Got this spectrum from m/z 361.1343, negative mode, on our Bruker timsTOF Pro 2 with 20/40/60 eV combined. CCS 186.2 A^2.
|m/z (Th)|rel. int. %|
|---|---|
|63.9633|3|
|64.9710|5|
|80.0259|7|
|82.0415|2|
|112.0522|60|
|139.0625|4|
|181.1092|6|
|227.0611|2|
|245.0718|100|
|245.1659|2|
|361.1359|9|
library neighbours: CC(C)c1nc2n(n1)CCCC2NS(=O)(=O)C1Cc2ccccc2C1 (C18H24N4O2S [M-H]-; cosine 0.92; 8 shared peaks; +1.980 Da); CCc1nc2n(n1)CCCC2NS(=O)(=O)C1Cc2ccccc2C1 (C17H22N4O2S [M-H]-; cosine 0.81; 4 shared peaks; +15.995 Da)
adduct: [M-H]-
candidate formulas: C17H22N4O3S (+0.9 ppm), C11H27ClN4O5S (+6.9 ppm), C14H24Cl2N6O (+7.5 ppm), C14H23F5N2OS (-9.8 ppm); 93 CHNOPSFCl formulas within 10 ppm
formula: C17H22N4O3S
fragments: 181.1092 C8H13N4O-; 139.0625 C5H7N4O-; 112.0522 C4H6N3O-; 80.0259 C3H2N3-; 64.9710 HO2S-
smiles: COCc1nc2n(n1)CCCC2NS(=O)(=O)C1Cc2ccccc2C1
